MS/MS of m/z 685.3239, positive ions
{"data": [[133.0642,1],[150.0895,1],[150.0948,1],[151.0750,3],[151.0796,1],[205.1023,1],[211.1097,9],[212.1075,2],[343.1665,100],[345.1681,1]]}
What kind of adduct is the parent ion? [2M+H]+
What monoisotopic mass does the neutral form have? 342.1580
Best-fit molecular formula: C19H22N2O4
Composition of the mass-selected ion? C38H45N4O8+
What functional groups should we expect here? alcohol; methoxy; urea; benzene ring
Which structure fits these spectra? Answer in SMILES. COc1ccc(CNC(=O)NC2c3ccccc3CC2O)cc1OC
Instrument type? Bruker timsTOF Pro 2
CE: 20 eV
CCS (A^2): 250.7
